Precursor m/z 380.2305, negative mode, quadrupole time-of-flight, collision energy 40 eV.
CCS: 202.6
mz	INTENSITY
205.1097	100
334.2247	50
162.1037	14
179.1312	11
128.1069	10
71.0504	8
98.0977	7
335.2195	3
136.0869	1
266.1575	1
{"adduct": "[M+HCOO]-", "precursor_ion": "C18H30N5O4-", "fragments": "334.2247 C17H28N5O2-; 205.1097 C10H13N4O-; 179.1312 C9H15N4-; 162.1037 C9H12N3-; 128.1069 C7H14NO-", "formula": "C17H29N5O2", "rdbe": "6", "smiles": "CCC1(C)CN(C(=O)NC2CCc3nc(C(C)C)nn3C2)CCO1"}
